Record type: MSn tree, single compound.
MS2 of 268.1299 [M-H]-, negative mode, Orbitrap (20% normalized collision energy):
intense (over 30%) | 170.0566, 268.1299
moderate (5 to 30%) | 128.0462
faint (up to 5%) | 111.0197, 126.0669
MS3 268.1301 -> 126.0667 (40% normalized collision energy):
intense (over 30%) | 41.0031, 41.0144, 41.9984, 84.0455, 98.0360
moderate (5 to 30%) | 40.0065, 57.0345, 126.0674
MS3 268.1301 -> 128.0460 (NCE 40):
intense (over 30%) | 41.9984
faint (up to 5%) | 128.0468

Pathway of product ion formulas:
C12H18N3O4- -(C7H10O3)-> C5H8N3O-
C12H18N3O4- -(C8H12O2)-> C4H6N3O2-
From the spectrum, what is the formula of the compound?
C12H19N3O4
Name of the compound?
2-(1-hydroxycyclohexyl)-N-[2-(5-oxo-2,5-dihydro-1,2,4-oxadiazol-3-yl)ethyl]acetamide
Inferred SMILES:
O=C(CC1(O)CCCCC1)NCCc1nc(=O)o[nH]1
